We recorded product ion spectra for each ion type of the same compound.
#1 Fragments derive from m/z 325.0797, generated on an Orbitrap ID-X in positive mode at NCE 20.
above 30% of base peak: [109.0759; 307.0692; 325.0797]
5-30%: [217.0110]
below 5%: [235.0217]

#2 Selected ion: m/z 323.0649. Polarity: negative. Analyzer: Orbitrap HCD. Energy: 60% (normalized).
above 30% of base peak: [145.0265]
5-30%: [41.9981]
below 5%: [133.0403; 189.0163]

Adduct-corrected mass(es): 324.0724 from 325.0797 as [M+H]+, 324.0722 from 323.0649 as [M-H]-.
Formula:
C15H11F3N2O3
Main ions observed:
from the [M+H]+ precursor, 307.0692 C15H10F3N2O2+, 217.0110 C9H4F3O3+, 109.0759 C6H9N2+
Assign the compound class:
Benzenoids > Benzene and substituted derivatives > Trifluoromethylbenzenes
Which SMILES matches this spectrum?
Cc1cccc(NC(=O)c2ccc(C(F)(F)F)cc2C(=O)O)n1
